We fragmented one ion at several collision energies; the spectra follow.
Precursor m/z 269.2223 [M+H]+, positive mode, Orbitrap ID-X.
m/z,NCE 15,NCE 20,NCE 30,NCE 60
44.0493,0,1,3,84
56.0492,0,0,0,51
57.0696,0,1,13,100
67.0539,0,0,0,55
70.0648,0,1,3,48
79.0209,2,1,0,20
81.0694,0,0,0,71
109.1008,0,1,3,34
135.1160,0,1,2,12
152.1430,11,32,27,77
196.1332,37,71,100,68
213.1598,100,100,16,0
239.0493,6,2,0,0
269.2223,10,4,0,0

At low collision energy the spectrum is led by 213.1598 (C11H21N2O2+); at high energy, 57.0696 (C4H9+) takes over.
What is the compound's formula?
C15H28N2O2
Predicted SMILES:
CC(C)(C)OC(=O)N1CCC2(CCCCC2N)CC1
